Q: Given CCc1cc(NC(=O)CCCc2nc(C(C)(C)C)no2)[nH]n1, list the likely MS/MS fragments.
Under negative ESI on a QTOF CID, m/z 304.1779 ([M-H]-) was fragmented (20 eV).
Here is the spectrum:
<pre>
304.1790:1.00
152.0830:0.61
164.0829:0.55
110.0729:0.27
139.0884:0.07
</pre>
Collision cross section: 189.1
